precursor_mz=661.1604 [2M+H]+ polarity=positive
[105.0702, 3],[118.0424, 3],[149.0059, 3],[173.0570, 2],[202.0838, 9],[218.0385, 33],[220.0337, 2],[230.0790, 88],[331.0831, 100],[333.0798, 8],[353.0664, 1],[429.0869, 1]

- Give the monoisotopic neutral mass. 330.0762
- Predicted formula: C13H13F3N4OS
- Functional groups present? amide, thioether, benzene ring, trifluoromethyl
- SMILES: CN(CC(F)(F)F)C(=O)c1ccc(CSc2nnc[nH]2)cc1
- Which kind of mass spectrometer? Bruker timsTOF Pro 2
- CE: 20/40/60 eV combined
- CCS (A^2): 235.6
